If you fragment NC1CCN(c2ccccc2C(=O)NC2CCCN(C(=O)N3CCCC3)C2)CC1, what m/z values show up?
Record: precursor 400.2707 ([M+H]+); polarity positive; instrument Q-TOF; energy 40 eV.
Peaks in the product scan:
82.066;4 | 84.082;5 | 98.061;5 | 132.081;2 |
134.061;9 | 148.076;6 | 160.076;100 | 168.081;6 |
174.092;2 | 181.134;6 | 185.108;7 | 186.092;40 |
198.161;3 | 202.134;2 | 203.119;12 | 268.182;3 |
312.171;16 | 329.198;3 | 400.271;6
